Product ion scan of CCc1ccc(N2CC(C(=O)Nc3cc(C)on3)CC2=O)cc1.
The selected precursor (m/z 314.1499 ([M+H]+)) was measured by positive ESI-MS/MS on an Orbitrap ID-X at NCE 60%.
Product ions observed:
* 99.055 -> 42 "C4H7N2O+"
* 106.065 -> 58 "C7H8N+"
* 119.073 -> 86 "C8H9N+"
* 134.096 -> 1000 "C9H12N+"
